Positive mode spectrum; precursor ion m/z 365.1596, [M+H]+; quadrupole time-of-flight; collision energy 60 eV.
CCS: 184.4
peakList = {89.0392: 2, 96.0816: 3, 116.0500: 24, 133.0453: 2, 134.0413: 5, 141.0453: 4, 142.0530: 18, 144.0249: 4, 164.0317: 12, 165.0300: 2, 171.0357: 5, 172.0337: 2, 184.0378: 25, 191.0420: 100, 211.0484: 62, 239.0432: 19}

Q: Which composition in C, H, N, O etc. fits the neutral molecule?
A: C18H19F3N4O
Q: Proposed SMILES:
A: O=C(c1cccc(-n2nccc2C(F)(F)F)c1)N1CCN2CCCC2C1
Q: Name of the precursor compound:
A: 1-(3-{octahydropyrrolo[1,2-a]pyrazine-2-carbonyl}phenyl)-5-(trifluoromethyl)-1H-pyrazole
